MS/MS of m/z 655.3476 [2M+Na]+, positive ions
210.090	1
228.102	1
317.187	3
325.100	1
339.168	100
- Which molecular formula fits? C18H24N2O3
- Assign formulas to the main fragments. 339.168 C18H24N2NaO3+
- Substructures: carboxylic acid, urea, benzene ring, piperidine
- Molecular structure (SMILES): CC1CC1CNC(=O)N1CCC(c2ccccc2C(=O)O)CC1
- Instrument: Bruker timsTOF Pro 2
- Which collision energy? 40 eV
- CCS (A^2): 252.9
